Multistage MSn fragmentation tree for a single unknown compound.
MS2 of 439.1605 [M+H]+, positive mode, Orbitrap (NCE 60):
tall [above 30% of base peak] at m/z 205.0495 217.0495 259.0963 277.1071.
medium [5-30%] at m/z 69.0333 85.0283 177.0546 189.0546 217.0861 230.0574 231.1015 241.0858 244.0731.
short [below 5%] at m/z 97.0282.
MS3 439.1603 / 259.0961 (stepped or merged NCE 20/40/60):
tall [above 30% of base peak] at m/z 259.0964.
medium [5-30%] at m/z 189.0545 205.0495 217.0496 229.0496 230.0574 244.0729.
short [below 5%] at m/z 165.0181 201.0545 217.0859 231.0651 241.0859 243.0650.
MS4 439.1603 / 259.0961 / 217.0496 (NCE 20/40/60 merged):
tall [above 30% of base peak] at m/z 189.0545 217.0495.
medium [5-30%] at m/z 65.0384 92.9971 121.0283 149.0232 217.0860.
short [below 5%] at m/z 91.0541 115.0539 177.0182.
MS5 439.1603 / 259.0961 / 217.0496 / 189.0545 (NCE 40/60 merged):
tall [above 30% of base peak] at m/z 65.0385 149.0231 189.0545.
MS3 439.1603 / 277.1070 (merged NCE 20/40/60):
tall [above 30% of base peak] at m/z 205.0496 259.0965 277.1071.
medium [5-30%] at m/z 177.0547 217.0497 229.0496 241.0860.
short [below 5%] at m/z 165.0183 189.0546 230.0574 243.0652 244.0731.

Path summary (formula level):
C21H27O10+, minus C6H12O6 gives C15H15O4+, minus C3H6 gives C12H9O4+, minus CO gives C11H9O3+
C21H27O10+, minus C6H10O5 gives C15H17O5+
{"formula": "C21H26O10", "smiles": "Cc1cc(=O)c2c(O)c3c(cc2o1)OC(C)(C)C(OC1OC(CO)C(O)C(O)C1O)C3", "name": "sec-o-Glucosylhamaudol"}
